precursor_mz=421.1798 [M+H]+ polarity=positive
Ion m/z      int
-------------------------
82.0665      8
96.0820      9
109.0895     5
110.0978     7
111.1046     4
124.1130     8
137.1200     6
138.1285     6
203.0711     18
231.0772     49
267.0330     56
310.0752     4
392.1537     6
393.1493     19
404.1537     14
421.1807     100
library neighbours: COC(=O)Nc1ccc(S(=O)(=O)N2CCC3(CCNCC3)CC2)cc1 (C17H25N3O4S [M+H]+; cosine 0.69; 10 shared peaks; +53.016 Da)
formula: C21H28N2O5S
fragments: 404.1537 C21H26NO5S+; 393.1493 C19H25N2O5S+; 267.0330 C12H11O5S+; 203.0711 C12H11O3+; 124.1130 C8H14N+; 110.0978 C7H12N+; 96.0820 C6H10N+; 82.0665 C5H8N+
name: ethyl 5-{3,9-diazaspiro[5.5]undecane-3-sulfonyl}-3-methyl-1-benzofuran-2-carboxylate
smiles: CCOC(=O)c1oc2ccc(S(=O)(=O)N3CCC4(CCNCC4)CC3)cc2c1C
instrument: Bruker timsTOF Pro 2
collision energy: 40 eV
ccs: 221.9
